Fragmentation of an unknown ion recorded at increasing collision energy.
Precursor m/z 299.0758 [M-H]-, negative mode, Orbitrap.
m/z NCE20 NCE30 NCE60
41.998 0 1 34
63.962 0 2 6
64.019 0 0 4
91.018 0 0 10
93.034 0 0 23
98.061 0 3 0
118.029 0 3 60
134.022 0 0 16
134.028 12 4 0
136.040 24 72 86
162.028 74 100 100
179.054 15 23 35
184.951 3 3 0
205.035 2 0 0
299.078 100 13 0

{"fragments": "179.054 C5H6F3N4-; 162.028 C5H3F3N3-; 136.040 C7H6NO2-; 118.029 C7H4NO-; 93.034 C6H5O-; 91.018 C6H3O-; 41.998 CNO-", "formula": "C12H11F3N4O2", "smiles": "CC(NC(=O)c1ccccc1O)c1nc(C(F)(F)F)n[nH]1"}
